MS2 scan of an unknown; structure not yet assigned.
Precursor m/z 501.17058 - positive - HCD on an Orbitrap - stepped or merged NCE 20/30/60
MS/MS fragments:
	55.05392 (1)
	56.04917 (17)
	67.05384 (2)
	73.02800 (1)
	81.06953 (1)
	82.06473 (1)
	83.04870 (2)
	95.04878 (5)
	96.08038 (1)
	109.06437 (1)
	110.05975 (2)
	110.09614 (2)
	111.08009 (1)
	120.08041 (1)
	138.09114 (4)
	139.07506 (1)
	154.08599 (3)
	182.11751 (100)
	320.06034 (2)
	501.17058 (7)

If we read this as [M+H]+, the neutral should be 501.17058 - 1.0073 = 500.1633 Da.
Accurate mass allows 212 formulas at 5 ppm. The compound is C25H26ClFN4O4 (+1.3 ppm, 14 rings plus double bonds).
Assign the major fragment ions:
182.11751 C10H16NO2+, loss of C15H11ClFN3O2
138.09114 C8H12NO+, loss of C17H15ClFN3O3
95.04878 C6H7O+, loss of C19H20ClFN4O3
56.04917 C3H6N+, loss of C22H21ClFN3O4
What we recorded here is Simotinib, with formula C25H26ClFN4O4 and SMILES Clc1cc(Nc2ncnc3cc(OC)c(OCCN4CC5(CC5)C5(C4)OCCO5)cc23)ccc1F.
Chemotaxonomic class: Diazanaphthalenes / Benzodiazines
